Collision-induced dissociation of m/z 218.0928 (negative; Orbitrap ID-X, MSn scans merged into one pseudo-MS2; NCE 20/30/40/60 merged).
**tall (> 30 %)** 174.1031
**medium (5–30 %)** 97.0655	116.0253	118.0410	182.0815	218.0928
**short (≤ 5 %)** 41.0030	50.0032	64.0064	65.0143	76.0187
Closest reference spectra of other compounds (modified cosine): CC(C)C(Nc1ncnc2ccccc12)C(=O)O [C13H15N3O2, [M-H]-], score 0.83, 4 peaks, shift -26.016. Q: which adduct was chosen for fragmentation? [M-H]-. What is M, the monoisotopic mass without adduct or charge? 219.1008. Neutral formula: C11H13N3O2. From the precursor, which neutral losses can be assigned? CO2 (carbon dioxide) to 174.1031. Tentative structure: CCC(C)n1ncc2cc(C(=O)O)cnc21.
